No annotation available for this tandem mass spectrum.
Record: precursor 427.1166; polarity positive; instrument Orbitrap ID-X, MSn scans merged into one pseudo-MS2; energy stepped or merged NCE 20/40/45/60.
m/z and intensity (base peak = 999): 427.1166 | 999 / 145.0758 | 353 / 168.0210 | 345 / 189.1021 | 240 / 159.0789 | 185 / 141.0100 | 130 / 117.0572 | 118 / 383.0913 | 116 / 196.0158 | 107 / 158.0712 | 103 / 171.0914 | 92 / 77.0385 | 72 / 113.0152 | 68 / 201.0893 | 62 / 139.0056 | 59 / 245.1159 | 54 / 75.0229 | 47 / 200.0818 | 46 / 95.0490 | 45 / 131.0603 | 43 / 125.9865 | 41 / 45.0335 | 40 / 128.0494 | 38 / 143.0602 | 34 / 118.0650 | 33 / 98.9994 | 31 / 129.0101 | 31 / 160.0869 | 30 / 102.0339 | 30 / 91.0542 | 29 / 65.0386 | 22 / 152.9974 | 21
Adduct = [M+H]+
Precursor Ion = C21H20ClN4O4+
Formula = C21H19ClN4O4
Groups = lactam; aniline nitrogen; benzene ring; morpholine; aryl chloride
Name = 6-CHLORO-4-({3-[4-(MORPHOLIN-4-YL)PHENYL]-1,2,4-OXADIAZOL-5-YL}METHYL)-3,4-DIHYDRO-2H-1,4-BENZOXAZIN-3-ONE
Smiles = O=C1COc2ccc(Cl)cc2N1Cc1nc(-c2ccc(N3CCOCC3)cc2)no1
